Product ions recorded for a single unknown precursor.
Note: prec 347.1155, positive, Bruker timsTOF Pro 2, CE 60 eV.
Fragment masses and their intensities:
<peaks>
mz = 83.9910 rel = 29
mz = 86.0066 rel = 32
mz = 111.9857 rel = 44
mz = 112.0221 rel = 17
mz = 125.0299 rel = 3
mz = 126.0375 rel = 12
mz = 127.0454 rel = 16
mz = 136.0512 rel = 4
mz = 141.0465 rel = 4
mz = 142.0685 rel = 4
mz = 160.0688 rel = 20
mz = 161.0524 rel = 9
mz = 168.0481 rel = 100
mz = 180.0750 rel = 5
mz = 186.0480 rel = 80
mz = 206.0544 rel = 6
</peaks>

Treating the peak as [M+H]+ leaves a neutral of 347.1155 - 1.0073 = 346.1082 Da.
Taking C14H17F3N4OS from the 89 candidates at 10 ppm (+2.0 ppm error, RDBE 7).
Assigned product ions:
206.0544 C7H7F3N3O+, loss of C7H11NS
186.0480 C7H6F2N3O+, loss of C7H12FNS
168.0481 C8H10NOS+, loss of C6H8F3N3
126.0375 C6H8NS+, loss of C8H10F3N3O
111.9857 C4H2NOS+, loss of C10H16F3N3
Verdict: 2-tert-butyl-N-[1,4-dimethyl-3-(trifluoromethyl)-1H-pyrazol-5-yl]-1,3-thiazole-4-carboxamide, formula C14H17F3N4OS, SMILES Cc1c(C(F)(F)F)nn(C)c1NC(=O)c1csc(C(C)(C)C)n1.
